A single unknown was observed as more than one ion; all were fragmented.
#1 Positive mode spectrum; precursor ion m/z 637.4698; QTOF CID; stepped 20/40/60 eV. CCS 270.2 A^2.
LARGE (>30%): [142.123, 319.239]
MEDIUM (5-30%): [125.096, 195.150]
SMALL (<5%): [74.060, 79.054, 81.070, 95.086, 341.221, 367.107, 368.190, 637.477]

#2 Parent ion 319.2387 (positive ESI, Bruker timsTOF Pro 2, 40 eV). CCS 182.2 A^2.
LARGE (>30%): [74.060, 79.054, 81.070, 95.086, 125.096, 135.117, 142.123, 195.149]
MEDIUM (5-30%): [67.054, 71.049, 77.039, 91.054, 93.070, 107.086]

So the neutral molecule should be 318.2313 from 637.4698 as [2M+H]+; 318.2314 from 319.2387 as [M+H]+.
So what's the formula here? C19H30N2O2
Which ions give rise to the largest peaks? from the [M+H]+ precursor, 195.149 C11H19N2O+, 135.117 C10H15+, 125.096 C8H13O+, 95.086 C7H11+, 74.060 C3H8NO+
Connectivity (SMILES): O=C(NC1CCOC2(CCC2)C1)NC1CC2CC1C1CCCC21
